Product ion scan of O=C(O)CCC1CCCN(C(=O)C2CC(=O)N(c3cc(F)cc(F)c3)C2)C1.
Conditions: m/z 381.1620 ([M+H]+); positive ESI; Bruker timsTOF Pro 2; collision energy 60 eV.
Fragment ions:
mass=95.030; rel_int=36; annotation=C6H4F+
mass=95.086; rel_int=39; annotation=C7H11+
mass=96.081; rel_int=799; annotation=C6H10N+
mass=112.112; rel_int=26; annotation=C7H14N+
mass=113.020; rel_int=46; annotation=C6H3F2+
mass=114.028; rel_int=136; annotation=C6H4F2+
mass=115.036; rel_int=145; annotation=C6H5F2+
mass=122.041; rel_int=28
mass=140.032; rel_int=56; annotation=C7H4F2N+
mass=140.108; rel_int=729; annotation=C8H14NO+
mass=142.047; rel_int=1000; annotation=C7H6F2N+
mass=153.040; rel_int=34; annotation=C8H5F2N+
mass=158.118; rel_int=63; annotation=C8H16NO2+
mass=168.063; rel_int=69; annotation=C9H8F2N+
mass=194.119; rel_int=24
CCS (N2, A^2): 186.2
